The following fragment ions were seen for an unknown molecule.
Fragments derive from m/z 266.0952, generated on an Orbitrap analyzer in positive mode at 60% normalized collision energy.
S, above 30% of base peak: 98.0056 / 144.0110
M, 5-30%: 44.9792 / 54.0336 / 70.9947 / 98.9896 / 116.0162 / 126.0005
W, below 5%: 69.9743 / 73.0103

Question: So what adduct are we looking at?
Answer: [M+H]+
Question: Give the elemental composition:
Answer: C12H15N3O2S
Question: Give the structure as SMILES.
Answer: Cc1cc(C(=O)N2CCC3(CNC(=O)C3)C2)ns1
